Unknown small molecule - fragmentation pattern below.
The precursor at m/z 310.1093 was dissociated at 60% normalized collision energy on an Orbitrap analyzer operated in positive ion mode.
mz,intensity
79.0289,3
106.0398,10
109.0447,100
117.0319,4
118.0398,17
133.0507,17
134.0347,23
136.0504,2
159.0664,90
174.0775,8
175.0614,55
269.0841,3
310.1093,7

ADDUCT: [M+H]+
NEUTRAL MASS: 309.1026
PRECURSOR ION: C16H13FN5O+
FRAGMENTS: 174.0775 C8H8N5+, 118.0398 C6H4N3+, 117.0319 C6H3N3+, 109.0447 C7H6F+
DIAGNOSTIC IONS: 109.0447 = fluorobenzyl
FORMULA: C16H12FN5O
RDBE: 13
GROUPS: benzene ring, pyridine, aryl fluoride
NAME: 5-[(4-FLUOROPHENYL)METHYL]-3-{3-METHYL-[1,2,4]TRIAZOLO[4,3-A]PYRIDIN-6-YL}-1,2,4-OXADIAZOLE
SMILES: Cc1nnc2ccc(-c3noc(Cc4ccc(F)cc4)n3)cn12
